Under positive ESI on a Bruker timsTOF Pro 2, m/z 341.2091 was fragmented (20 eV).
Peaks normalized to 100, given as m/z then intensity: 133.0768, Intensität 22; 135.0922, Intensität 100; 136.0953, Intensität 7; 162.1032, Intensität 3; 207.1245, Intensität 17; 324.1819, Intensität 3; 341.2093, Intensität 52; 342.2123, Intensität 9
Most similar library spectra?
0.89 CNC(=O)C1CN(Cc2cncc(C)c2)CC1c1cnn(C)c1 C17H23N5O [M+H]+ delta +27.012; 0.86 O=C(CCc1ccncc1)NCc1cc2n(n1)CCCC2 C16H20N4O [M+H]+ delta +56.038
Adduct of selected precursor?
[M+H]+
Monoisotopic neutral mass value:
340.2012
Molecular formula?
C18H24N6O
The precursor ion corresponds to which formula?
C18H25N6O+
Top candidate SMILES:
C1(c2cnn(C)c2C)CN(Cc2cnc(C3CC3)nc2)CC1C(N)=O
